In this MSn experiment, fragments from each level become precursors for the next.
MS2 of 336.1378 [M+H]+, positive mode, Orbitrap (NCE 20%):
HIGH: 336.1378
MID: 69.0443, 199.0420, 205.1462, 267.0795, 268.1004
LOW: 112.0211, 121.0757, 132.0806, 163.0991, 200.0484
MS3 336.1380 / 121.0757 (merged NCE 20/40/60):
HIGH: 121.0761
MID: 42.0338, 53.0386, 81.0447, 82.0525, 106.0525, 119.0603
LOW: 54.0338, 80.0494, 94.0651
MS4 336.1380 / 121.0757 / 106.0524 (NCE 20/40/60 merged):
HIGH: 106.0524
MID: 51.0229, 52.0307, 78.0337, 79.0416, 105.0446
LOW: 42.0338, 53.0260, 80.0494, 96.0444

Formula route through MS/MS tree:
C16H22N3O3S+, minus C9H13NO3S gives C7H9N2+, minus CH3 gives C6H6N2+
- Which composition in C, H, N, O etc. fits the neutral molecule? C16H21N3O3S
- Suggested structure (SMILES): CCOc1ccc(S(=O)(=O)N2CCCC2c2ncc[nH]2)c(C)c1
